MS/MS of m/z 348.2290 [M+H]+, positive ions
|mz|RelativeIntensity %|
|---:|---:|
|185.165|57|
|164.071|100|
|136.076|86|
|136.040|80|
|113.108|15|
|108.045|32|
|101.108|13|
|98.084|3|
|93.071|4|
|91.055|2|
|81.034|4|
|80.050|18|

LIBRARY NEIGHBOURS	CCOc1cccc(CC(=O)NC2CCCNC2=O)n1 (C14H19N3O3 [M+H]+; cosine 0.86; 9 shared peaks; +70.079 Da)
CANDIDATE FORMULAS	C12H29N9OS (+0.4 ppm), C19H29N3O3 (+2.4 ppm), C9H27F2N9O3 (+3.5 ppm), C13H30N7O2P (+5.4 ppm), C16H30F5NO (-8.7 ppm); 19 CHNOPSFCl formulas within 10 ppm
FORMULA	C19H29N3O3
FRAGMENTS	185.165 C10H21N2O+, 164.071 C9H10NO2+, 136.076 C8H10NO+, 136.040 C7H6NO2+, 108.045 C6H6NO+
SMILES	CCOc1cccc(CC(=O)N2CCN(C3CCOCC3)CC2C)n1
NAME	2-(6-ethoxypyridin-2-yl)-1-[(2S)-2-methyl-4-(oxan-4-yl)piperazin-1-yl]ethan-1-one
INSTRUMENT	Bruker timsTOF Pro 2
COLLISION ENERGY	40 eV
CCS	186.2
